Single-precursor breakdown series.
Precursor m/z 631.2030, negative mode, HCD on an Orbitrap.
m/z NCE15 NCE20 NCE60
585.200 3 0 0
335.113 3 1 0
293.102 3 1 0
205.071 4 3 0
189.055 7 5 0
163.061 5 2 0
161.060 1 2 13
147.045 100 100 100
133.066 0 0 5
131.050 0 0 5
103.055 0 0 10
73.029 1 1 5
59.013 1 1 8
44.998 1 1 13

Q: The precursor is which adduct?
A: [M+HCOO]-
Q: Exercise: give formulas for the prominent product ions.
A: 161.060 C10H9O2-, 147.045 C9H7O2-, 44.998 CHO2-
Q: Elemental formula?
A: C30H34O12
Q: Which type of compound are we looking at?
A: Cinnamic acid esters
Q: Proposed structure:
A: c1ccc(C=CC(=O)OC2OC(COC3OC(C)C(O)C(OC(=O)C=Cc4ccccc4)C3O)C(O)C(O)C2O)cc1
